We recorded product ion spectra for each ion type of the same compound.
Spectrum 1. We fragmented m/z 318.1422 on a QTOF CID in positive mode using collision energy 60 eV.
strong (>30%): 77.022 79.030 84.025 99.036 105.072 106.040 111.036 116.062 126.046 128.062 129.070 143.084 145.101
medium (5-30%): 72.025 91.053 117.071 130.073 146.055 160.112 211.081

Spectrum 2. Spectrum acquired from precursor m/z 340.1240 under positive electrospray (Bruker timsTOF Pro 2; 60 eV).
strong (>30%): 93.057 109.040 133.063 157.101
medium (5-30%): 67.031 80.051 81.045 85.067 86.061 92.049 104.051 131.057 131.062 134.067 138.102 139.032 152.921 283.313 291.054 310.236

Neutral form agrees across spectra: 317.1349 from 318.1422 as [M+H]+, 317.1348 from 340.1240 as [M+Na]+.
formula: C17H17F2N3O
fragments: from the [M+H]+ precursor, 145.101 C11H13+; 129.070 C10H9+; 128.062 C5H7FN3+; 126.046 C5H5FN3+; 106.040 C5H4N3+
name: 6-(difluoromethyl)-N-[(1S)-7-methyl-1,2,3,4-tetrahydronaphthalen-1-yl]pyrimidine-4-carboxamide
smiles: Cc1ccc2c(c1)C(NC(=O)c1cc(C(F)F)ncn1)CCC2
